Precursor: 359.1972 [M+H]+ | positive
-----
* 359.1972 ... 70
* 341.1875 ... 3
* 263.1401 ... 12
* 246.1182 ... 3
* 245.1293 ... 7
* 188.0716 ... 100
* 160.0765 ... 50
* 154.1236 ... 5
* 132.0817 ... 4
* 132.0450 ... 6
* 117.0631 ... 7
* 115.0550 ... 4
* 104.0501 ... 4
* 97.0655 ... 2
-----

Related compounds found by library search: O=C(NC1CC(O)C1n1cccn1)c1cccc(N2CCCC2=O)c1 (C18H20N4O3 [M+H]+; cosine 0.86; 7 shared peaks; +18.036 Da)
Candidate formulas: C20H26N2O4 (+1.9 ppm), C10H24F2N8O4 (+3.0 ppm), C16H30F3O3P (+4.1 ppm), C15H26F4N2O3 (+5.5 ppm), C14H31ClN2O6 (+8.0 ppm); 55 CHNOPSFCl formulas within 10 ppm
Deduce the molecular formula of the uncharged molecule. C20H26N2O4
Any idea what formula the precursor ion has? C20H27N2O4+
Propose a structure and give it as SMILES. CC1CN(C(=O)c2cccc(N3CCCC3=O)c2)CC2(CCOCC2)O1
Instrument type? Bruker timsTOF Pro 2
Which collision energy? 20/40/60 eV combined
CCS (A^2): 186.7
